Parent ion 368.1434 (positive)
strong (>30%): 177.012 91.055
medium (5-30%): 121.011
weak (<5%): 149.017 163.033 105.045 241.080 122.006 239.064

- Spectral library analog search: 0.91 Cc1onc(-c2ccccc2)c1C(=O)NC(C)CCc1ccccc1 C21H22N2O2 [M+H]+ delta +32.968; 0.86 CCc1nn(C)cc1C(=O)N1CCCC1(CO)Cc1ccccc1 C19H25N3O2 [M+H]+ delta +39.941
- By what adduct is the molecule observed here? [M+H]+
- Theoretical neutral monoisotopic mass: 367.1354
- Which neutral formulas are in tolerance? C20H21N3O2S (+1.8 ppm), C13H25ClF3NO5 (-3.3 ppm), C19H20F3NO3 (-9.3 ppm), C8H18F5N9S (+9.6 ppm); 86 CHNOPSFCl formulas within 10 ppm
- Identify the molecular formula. C20H21N3O2S
- Which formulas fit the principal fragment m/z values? 177.012 C8H5N2OS+; 149.017 C7H5N2S+; 91.055 C7H7+
- 2D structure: O=C(c1ccc(-c2cc[nH]n2)s1)N(Cc1ccccc1)CC1(CO)CC1
- Instrument: Bruker timsTOF Pro 2
- Which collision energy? 40 eV
- Collision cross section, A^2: 190.0
